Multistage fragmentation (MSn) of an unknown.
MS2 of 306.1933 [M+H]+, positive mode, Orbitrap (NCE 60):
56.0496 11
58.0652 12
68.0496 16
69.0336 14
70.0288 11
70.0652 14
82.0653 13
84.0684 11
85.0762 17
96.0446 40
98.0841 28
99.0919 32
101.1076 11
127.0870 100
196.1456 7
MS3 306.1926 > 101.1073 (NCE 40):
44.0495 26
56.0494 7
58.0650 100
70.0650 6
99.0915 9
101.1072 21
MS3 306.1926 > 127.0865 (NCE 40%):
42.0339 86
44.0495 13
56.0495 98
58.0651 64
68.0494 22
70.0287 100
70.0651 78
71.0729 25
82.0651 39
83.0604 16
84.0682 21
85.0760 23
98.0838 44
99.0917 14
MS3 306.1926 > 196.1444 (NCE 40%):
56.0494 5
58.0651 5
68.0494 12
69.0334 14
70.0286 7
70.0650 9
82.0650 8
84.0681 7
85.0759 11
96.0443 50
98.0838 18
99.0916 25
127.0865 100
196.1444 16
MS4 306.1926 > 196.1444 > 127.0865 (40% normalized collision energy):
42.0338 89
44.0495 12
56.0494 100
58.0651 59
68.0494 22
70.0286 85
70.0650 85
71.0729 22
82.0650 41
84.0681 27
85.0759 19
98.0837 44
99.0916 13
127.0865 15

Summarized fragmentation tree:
C15H24N5O2+ -(C10H11N3O2)-> C5H13N2+
C15H24N5O2+ -(C9H13N3O)-> C6H11N2O+
C15H24N5O2+ -(C5H6N2O)-> C10H18N3O+ -(C4H7N)-> C6H11N2O+
Question: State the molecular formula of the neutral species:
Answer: C15H23N5O2
Question: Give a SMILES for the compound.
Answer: Cc1ccc(OC2CCN(C(=O)N3CCN(C)CC3)C2)nn1
